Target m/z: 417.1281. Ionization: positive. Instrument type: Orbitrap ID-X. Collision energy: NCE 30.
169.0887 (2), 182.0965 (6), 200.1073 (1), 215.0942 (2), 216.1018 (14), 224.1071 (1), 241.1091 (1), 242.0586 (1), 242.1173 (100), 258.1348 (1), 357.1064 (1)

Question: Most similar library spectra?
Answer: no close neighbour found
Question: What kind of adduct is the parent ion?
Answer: [M+H]+
Question: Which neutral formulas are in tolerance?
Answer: C21H21FN2O4S (+0.5 ppm), C24H18ClFN4 (+1.0 ppm), C17H25F4O3PS (+2.4 ppm), C14H24ClF2N4O4P (+4.0 ppm); 111 CHNOPSFCl formulas within 5 ppm
Question: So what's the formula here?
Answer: C21H21FN2O4S
Question: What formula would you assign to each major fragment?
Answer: 242.1173 C15H16NO2+; 216.1018 C13H14NO2+; 182.0965 C13H12N+
Question: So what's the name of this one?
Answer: Ramatroban
Question: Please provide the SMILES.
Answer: O=C(O)CCn1c2c(c3ccccc31)CC(NS(=O)(=O)c1ccc(F)cc1)CC2
